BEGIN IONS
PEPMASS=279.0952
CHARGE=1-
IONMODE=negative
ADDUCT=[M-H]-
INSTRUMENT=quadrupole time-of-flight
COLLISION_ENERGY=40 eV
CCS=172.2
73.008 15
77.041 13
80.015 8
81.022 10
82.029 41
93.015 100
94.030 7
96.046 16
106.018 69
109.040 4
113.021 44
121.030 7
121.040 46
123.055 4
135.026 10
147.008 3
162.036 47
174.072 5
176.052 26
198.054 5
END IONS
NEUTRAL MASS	280.1023
PRECURSOR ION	C14H13F2N2O2-
FORMULA	C14H14F2N2O2
SMILES	Cc1noc(C)c1C(=O)NC(C)c1ccc(F)cc1F
